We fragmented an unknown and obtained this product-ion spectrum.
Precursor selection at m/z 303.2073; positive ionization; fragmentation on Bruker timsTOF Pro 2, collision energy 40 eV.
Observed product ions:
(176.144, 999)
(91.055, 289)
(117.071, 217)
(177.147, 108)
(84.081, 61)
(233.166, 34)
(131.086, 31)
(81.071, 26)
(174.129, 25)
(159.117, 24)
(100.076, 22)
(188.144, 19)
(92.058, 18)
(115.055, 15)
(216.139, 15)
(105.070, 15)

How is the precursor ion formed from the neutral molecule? [M+H]+. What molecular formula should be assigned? C18H26N2O2. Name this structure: N-[2-(2-benzylpiperidin-1-yl)-2-oxoethyl]butanamide. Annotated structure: CCCC(=O)NCC(=O)N1CCCCC1Cc1ccccc1.
